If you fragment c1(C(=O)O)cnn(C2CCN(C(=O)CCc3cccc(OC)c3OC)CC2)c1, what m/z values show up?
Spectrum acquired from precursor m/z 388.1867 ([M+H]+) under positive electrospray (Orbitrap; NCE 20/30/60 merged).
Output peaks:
```
388.1870,18 C20H26N3O5+
196.1082,83 C9H14N3O2+
193.0861,22 C11H13O3+
165.0910,25 C10H13O2+
151.0753,79 C9H11O2+
150.0673,16
136.0515,100
84.0806,52 C5H10N+
```
